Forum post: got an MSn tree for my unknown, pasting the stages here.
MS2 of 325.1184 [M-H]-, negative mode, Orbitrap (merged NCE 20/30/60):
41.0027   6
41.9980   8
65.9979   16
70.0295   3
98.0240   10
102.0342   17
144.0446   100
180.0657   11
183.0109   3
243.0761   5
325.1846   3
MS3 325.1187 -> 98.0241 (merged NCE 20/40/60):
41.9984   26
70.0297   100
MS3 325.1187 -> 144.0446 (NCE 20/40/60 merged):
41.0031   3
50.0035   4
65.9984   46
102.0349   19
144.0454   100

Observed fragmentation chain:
C18H17N2O4- -(C14H13NO2)-> C4H4NO2-
C18H17N2O4- -(C9H11NO3)-> C9H6NO-
Question: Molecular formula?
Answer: C18H18N2O4
Question: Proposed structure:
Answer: C(=O)(NCC(C)(O)Cc1ccco1)c1cc(-c2ccccc2)on1
